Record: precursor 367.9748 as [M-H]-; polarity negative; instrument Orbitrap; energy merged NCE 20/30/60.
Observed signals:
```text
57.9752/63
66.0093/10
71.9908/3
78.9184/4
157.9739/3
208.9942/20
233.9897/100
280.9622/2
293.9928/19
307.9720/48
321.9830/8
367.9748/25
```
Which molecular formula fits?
C14H12ClN3OS3
Substructures:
amide, thioether, benzene ring, thiazole, aryl chloride
What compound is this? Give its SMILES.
O=C(CSC1=NCCS1)Nc1nc(-c2ccc(Cl)cc2)cs1
